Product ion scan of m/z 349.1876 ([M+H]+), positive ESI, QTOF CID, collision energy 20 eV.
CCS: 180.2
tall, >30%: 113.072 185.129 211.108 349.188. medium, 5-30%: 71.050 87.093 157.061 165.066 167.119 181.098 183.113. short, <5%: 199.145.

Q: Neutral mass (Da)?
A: 348.1798
Q: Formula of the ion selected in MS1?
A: C17H25N4O4+
Q: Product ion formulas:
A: 211.108 C10H15N2O3+; 185.129 C9H17N2O2+; 183.113 C9H15N2O2+; 167.119 C9H15N2O+; 165.066 C8H9N2O2+; 113.072 C5H9N2O+; 87.093 C4H11N2+; 71.050 C4H7O+
Q: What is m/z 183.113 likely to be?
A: C9H15N2O2+
Q: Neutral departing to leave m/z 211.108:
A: C7H10N2O
Q: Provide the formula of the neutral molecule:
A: C17H24N4O4
Q: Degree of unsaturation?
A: 8
Q: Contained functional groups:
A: amide, methoxy, urea, pyridine, piperazine
Q: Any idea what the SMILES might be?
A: C1CCC(C(=O)N2CCN(C(=O)Nc3cc(C)cnc3OC)CC2)O1
